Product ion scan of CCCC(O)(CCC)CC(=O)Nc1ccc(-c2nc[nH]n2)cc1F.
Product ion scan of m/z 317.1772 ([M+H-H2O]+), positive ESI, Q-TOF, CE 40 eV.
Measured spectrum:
| m/z | rel. int. | ion |
|---|---|---|
| 205.052 | 10 | C9H6FN4O+ |
| 179.073 | 18 | C8H8FN4+ |
| 177.058 | 100 | C8H6FN4+ |
| 157.053 | 4 |  |
| 152.063 | 4 |  |
| 150.047 | 13 |  |
CCS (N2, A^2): 180.8
